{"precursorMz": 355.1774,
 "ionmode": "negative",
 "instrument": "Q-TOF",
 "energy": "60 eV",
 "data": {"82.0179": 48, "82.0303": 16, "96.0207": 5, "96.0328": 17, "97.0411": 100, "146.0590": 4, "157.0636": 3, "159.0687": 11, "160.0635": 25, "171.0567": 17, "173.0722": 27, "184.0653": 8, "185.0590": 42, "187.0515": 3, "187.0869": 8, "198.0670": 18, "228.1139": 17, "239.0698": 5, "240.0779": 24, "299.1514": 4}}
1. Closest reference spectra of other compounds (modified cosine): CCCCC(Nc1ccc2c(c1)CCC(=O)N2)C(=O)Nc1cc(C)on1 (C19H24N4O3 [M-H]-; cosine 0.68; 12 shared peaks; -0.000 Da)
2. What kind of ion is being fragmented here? [M-H]-
3. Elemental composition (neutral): C19H24N4O3
4. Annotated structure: CCCN1C(=O)CCc2cc(NC(C)C(=O)Nc3cc(C)on3)ccc21
5. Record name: N-(5-methyl-1,2-oxazol-3-yl)-2-[(2-oxo-1-propyl-1,2,3,4-tetrahydroquinolin-6-yl)amino]propanamide
